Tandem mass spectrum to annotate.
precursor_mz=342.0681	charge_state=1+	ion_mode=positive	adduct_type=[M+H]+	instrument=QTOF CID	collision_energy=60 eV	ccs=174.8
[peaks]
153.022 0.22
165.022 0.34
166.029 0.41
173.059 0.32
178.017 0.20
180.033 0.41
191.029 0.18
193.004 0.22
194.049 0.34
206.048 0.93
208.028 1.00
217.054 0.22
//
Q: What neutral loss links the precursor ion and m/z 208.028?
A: C5H10O2S
Q: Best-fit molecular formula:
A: C14H16ClN3O3S
Q: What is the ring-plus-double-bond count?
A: 8
Q: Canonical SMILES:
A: Clc1cccc2c1nc(NC(=O)C1(S(C)(=O)=O)CCC1)n2C
Q: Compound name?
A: N-(4-chloro-1-methyl-1H-1,3-benzodiazol-2-yl)-1-methanesulfonylcyclobutane-1-carboxamide
